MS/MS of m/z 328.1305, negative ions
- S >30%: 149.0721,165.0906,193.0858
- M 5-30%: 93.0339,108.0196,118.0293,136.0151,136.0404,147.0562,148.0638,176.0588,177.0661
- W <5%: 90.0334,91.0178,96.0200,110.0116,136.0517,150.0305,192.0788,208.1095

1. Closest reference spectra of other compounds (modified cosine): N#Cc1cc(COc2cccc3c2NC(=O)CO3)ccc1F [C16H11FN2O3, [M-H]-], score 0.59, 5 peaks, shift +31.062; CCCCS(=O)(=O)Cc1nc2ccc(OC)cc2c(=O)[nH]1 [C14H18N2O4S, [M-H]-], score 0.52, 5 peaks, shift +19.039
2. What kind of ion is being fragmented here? [M-H]-
3. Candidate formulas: C17H19N3O4 (+0.7 ppm), C12H22F3N3O2S (-2.1 ppm), C11H20N7O3P (+3.8 ppm); 48 CHNOPSFCl formulas within 10 ppm
4. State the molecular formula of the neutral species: C17H19N3O4
5. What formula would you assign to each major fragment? 149.0721 C8H9N2O-; 148.0638 C8H8N2O-; 118.0293 C7H4NO-
6. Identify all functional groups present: amide, phenol, methoxy, benzene ring, pyrimidine
7. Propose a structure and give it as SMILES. COc1cnc(C2(NC(=O)c3ccccc3O)CCCC2)[nH]c1=O
8. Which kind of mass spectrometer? Bruker timsTOF Pro 2
9. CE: 60 eV
10. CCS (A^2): 192.7
